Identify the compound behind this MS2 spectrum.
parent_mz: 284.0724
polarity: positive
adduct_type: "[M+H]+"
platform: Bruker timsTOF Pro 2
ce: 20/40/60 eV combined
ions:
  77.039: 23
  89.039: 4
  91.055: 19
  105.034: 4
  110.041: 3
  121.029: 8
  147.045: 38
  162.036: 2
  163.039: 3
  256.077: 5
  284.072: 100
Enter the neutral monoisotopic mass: 283.0645
Deduce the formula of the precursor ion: C16H11FNO3+
Which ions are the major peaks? 256.077 C15H11FNO2+, 77.039 C6H5+
Can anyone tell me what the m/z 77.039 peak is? C6H5+
Which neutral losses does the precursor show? CO (carbon monoxide) to 256.077
Substructure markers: 77.039 = phenyl
State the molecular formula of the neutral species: C16H10FNO3
What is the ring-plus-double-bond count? 12
functional_groups: amide; benzene ring; aryl fluoride
Compound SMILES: c12ccccc1oc(C(=O)Nc1ccccc1F)cc2=O
